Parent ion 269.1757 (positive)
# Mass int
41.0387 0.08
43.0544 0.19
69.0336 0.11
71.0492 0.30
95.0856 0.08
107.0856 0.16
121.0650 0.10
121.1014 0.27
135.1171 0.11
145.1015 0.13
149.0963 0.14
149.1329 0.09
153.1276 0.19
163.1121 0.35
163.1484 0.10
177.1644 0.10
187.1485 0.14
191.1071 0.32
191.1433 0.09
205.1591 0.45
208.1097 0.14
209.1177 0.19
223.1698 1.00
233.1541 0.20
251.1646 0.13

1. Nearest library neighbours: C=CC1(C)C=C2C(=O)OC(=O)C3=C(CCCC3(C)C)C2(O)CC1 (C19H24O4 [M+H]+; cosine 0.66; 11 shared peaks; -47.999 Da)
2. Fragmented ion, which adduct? [M+H]+
3. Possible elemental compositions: C12H25FO5 (-0.7 ppm), C8H24N6O2S (+1.0 ppm), C16H20N4 (-1.4 ppm), C15H24O4 (+3.6 ppm), C13H26F2OS (+4.4 ppm)
4. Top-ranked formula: C15H24O4
5. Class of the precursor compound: Prenol lipids / Monoterpenoids
6. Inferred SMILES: CC(C)C(=O)C1(C(C)CC(=O)O)CCC(C)C(=O)C1
7. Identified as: Acoric acid
8. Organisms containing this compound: Solanum lycopersicum
9. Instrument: Orbitrap ID-X
10. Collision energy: NCE 30%
